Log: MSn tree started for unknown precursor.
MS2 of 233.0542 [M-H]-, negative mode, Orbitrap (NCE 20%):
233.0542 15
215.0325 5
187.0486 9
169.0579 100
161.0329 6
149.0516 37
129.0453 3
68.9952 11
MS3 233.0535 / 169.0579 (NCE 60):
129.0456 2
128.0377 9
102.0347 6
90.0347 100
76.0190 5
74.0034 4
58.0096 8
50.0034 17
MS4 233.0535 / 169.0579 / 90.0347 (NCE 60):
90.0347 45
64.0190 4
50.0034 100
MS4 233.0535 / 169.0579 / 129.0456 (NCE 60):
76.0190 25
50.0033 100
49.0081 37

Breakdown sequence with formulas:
C9H8F3N2O2-, minus CHFO2 gives C8H7F2N2-, minus C2H3F2N gives C6H4N-
C9H8F3N2O2-, minus CHFO2 gives C8H7F2N2-, minus F2H2 gives C8H5N2-
{"formula": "C9H9F3N2O2", "smiles": "O=C(O)Cn1nc(C(F)(F)F)c2c1CCC2"}
